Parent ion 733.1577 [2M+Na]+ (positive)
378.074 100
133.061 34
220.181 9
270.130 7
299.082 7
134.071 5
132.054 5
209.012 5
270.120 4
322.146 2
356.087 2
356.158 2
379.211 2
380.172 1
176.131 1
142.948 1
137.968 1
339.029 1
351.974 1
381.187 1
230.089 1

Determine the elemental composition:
C14H17N3O6S
For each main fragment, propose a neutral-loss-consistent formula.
132.054 C5H7N3Na+
Which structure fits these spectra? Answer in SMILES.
COc1cc(S(=O)(=O)Nc2cc(C)n(C)n2)cc(C(=O)O)c1OC
Instrument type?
Bruker timsTOF Pro 2
CE:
60 eV
CCS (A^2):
253.2
